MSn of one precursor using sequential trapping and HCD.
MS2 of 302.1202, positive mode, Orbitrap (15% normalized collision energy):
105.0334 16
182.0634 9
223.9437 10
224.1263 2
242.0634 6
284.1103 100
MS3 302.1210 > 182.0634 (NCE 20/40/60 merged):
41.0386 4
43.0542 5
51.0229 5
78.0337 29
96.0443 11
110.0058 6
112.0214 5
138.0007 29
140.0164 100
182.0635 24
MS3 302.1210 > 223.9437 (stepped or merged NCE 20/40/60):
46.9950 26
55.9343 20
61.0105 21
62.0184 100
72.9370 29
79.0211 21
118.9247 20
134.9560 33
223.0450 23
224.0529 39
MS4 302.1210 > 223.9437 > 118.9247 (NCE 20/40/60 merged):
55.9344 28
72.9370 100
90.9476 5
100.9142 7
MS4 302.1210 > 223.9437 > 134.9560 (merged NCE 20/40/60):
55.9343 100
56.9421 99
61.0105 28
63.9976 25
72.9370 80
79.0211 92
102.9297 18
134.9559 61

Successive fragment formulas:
C17H20NO2S+ -(C8H8O)-> C9H12NOS+
{"adduct": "[M+H]+", "formula": "C17H19NO2S", "name": "3-hydroxy-3-(1-isopropyl-2-thioxo-1,2-dihydro-3-pyridinyl)-1-phenyl-1-propanone", "smiles": "c1cccc(C(=O)CC(O)c2cccn(C(C)C)c2=S)c1"}
